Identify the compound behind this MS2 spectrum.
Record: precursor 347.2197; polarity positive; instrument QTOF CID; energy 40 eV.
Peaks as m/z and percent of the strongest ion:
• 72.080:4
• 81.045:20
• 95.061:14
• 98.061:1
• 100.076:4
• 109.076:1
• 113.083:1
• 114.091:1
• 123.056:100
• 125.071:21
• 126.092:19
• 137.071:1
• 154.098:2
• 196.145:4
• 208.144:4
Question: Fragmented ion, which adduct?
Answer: [M+H]+
Question: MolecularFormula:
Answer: C17H26N6O2
Question: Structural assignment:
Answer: C(=O)(CCc1c[nH]cn1)NCC1OCCN(CC)C1c1ccnn1C
